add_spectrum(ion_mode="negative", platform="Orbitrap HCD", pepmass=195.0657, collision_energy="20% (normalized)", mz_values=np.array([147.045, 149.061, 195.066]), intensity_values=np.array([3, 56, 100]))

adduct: [M-H]-
formula: C10H12O4
fragments: 149.061 C9H9O2-
neutral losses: CH2O2 (formic acid (or H2O + CO)) to 149.061
class: Benzenoids > Phenols > 1-hydroxy-2-unsubstituted benzenoids
smiles: O=C(O)C(O)CCc1ccc(O)cc1
name: 2-hydroxy-4-(4-hydroxyphenyl)butanoic acid
